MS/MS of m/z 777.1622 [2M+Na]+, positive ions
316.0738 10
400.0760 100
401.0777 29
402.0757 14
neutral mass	377.0868
formula	C17H19N3O3S2
precursor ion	C34H38N6NaO6S4+
fragments	400.0760 C17H19N3NaO3S2+
instrument	Bruker timsTOF Pro 2
collision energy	stepped 20/40/60 eV
ccs	283.1
